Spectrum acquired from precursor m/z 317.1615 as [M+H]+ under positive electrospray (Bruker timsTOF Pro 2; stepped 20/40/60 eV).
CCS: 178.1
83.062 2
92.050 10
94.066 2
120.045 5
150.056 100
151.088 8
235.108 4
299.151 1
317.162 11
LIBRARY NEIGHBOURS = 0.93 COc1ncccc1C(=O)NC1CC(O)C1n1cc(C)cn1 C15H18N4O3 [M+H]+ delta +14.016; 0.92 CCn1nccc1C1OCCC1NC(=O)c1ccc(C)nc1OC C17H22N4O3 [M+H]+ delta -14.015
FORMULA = C16H20N4O3
FRAGMENTS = 151.088 C8H11N2O+, 150.056 C8H8NO2+, 92.050 C6H6N+
SMILES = COc1nc(C)ccc1C(=O)NC1CCOC1c1ccnn1C
